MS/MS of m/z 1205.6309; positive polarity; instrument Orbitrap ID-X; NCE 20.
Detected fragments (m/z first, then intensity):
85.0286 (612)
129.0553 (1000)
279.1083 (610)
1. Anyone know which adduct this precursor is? [M+H]+
2. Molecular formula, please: C59H96O25
3. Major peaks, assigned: 279.1083 C11H19O8+; 129.0553 C6H9O3+; 85.0286 C4H5O2+
4. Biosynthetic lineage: Terpenoids / Triterpenoids
5. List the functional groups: ester; alcohol; glycoside
6. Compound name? Hederasaponin B
7. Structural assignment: CC1OC(OC2C(CO)OC(OCC3OC(OC(=O)C45CCC(C)(C)CC4C4=CCC6C7(C)CCC(OC8OCC(O)C(O)C8OC8OC(C)C(O)C(O)C8O)C(C)(C)C7CCC6(C)C4(C)CC5)C(O)C(O)C3O)C(O)C2O)C(O)C(O)C1O
